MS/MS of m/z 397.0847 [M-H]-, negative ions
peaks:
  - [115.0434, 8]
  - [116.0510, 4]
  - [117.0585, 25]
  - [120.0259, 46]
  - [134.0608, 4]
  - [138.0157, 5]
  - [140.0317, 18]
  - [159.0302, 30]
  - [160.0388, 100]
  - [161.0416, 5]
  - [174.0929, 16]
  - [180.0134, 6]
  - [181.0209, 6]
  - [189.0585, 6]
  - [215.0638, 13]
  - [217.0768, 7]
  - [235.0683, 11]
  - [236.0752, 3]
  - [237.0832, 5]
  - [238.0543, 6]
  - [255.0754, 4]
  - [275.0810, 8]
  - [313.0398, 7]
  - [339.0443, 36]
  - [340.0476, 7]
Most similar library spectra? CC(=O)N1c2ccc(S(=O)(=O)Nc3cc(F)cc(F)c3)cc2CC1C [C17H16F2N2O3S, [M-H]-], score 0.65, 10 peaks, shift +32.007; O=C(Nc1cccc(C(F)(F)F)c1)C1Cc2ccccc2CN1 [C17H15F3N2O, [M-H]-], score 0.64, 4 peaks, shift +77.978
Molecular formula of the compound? C18H17F3N2O3S
Peak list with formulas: 339.0443 C15H10F3N2O2S-; 160.0388 C7H5F3N-; 140.0317 C7H4F2N-; 120.0259 C7H3FN-; 117.0585 C8H7N-
Please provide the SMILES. CCC(=O)N1CCc2ccc(S(=O)(=O)Nc3ccc(F)c(C(F)F)c3)cc21
Which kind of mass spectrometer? Bruker timsTOF Pro 2
Energy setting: 60 eV
Collision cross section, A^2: 186.8
